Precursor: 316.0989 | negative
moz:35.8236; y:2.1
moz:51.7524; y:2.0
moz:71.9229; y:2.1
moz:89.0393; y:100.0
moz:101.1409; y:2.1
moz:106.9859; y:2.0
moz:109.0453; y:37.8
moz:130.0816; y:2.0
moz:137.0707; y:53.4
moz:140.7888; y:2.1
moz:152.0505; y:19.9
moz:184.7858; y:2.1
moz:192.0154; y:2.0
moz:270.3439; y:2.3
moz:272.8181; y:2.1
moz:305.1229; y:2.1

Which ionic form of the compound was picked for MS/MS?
[M-H]-
Calculate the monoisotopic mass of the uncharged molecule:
317.1063
Possible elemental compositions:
C17H16FNO4 (-0.5 ppm), C12H19F4NO2S (-3.4 ppm), C15H16ClN5O (+5.8 ppm); 51 CHNOPSFCl formulas within 10 ppm
Formula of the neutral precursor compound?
C17H16FNO4
For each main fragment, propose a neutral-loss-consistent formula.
109.0453 C7H6F-, 89.0393 C7H5-
Propose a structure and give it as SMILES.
COCc1cc(NC(=O)c2cc(F)ccc2C)cc(C(=O)O)c1
Compound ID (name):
3-(5-fluoro-2-methylbenzamido)-5-(methoxymethyl)benzoic acid
Instrument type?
Bruker timsTOF Pro 2
Energy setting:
60 eV
Collision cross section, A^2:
197.3
